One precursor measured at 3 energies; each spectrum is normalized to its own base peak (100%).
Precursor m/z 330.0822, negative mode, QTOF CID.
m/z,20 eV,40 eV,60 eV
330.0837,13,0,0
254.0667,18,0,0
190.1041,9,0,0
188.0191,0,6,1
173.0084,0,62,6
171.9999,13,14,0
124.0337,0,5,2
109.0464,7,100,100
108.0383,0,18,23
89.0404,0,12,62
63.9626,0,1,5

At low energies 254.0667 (C12H13FNO2S-) dominates the spectrum; 109.0464 (C7H6F-) does so at high energies.
1. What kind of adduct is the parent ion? [M-H]-
2. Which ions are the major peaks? 254.0667 C12H13FNO2S-, 173.0084 C7H6FO2S-, 171.9999 C7H5FO2S-, 109.0464 C7H6F-, 108.0383 C7H5F-
3. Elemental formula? C14H18FNO5S
4. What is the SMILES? COCC1(C(=O)O)CCCN1S(=O)(=O)c1cc(C)cc(F)c1
